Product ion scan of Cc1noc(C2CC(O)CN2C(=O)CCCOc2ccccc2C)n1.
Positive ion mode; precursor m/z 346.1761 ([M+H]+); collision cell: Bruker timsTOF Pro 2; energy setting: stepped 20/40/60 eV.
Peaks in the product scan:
strong (>30%): 238.119
medium (5-30%): 83.025 86.061 121.065 125.071 136.076 154.087 159.081 170.093 177.092 346.177
weak (<5%): 91.055 131.086
Ion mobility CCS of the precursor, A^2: 182.9
